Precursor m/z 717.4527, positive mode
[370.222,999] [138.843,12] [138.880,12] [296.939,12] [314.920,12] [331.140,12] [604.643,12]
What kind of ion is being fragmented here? [2M+Na]+
Based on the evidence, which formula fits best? C18H29N5O2
Assign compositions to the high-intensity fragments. 370.222 C18H29N5NaO2+
Instrument: Bruker timsTOF Pro 2
Which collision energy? 20 eV
CCS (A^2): 271.6
